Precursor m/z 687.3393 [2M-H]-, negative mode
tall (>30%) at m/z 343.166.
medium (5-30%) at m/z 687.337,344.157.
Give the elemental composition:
C19H24N2O4
Which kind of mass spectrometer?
Bruker timsTOF Pro 2
CE:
20 eV
Collision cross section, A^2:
263.8
